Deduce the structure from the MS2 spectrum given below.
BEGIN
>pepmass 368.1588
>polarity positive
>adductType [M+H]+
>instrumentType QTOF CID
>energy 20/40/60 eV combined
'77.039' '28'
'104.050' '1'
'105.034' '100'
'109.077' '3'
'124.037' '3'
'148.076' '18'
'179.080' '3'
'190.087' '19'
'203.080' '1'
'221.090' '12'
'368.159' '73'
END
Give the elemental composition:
C18H20F3N3O2
Canonical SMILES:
Cc1nn(CC(F)(F)F)c(C)c1C1COCCN1C(=O)c1ccccc1
